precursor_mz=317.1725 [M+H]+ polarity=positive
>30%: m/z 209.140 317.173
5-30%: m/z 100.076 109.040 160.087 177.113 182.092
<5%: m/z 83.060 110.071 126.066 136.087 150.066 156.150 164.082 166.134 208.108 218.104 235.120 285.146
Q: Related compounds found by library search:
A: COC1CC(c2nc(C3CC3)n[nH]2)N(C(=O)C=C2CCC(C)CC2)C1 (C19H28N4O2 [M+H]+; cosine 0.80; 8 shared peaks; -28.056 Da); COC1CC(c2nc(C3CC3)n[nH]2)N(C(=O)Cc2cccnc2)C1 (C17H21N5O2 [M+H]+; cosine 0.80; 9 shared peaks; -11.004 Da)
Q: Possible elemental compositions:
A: C15H20N6O2 (+1.4 ppm), C13H25N4O3P (-3.8 ppm), C17H26F2OS (-6.4 ppm), C16H29O2PS (+8.3 ppm); 31 CHNOPSFCl formulas within 10 ppm
Q: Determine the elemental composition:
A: C15H20N6O2
Q: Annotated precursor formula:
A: C15H21N6O2+
Q: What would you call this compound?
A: 3-cyclopropyl-5-[(2S,4R)-4-methoxy-1-(2-methyl-1H-imidazole-4-carbonyl)pyrrolidin-2-yl]-1H-1,2,4-triazole
Q: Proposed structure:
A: COC1CC(c2nc(C3CC3)n[nH]2)N(C(=O)c2c[nH]c(C)n2)C1
Q: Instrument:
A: Bruker timsTOF Pro 2
Q: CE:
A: 20 eV
Q: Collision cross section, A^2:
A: 176.7
